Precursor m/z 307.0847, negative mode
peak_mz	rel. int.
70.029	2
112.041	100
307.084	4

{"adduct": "[M-H]-", "formula": "C15H17ClN2O3", "smiles": "Cc1cc(C(=O)NCCN2C(=O)CCCC2=O)ccc1Cl", "instrument": "Bruker timsTOF Pro 2", "collision_energy": "20/40/60 eV combined", "ccs": "172.1"}
